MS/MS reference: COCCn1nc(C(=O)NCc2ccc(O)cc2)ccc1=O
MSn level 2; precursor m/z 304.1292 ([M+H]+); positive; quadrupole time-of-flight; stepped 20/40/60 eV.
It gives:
- high (30-100%): 107.0494 166.0616
- mid (5-30%): 77.0386 181.0615 198.0879 272.1037
- low (0-5%): 79.0543 123.0560
